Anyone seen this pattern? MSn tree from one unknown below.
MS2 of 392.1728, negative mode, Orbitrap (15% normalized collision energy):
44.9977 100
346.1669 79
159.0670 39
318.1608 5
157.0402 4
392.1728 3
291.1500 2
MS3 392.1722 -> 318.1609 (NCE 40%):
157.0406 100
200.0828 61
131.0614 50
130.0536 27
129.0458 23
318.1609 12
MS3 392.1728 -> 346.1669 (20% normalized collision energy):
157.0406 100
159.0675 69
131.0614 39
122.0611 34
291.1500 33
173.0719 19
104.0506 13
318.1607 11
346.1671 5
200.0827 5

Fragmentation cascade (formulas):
C21H22N5O3- -(CH2O2)-> C20H20N5O-
1. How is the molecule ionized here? [M+HCOO]-
2. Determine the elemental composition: C20H21N5O
3. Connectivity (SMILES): CC1(c2ccccc2)CC(NC(=O)Cc2ccc(-n3cnnn3)cc2)C1
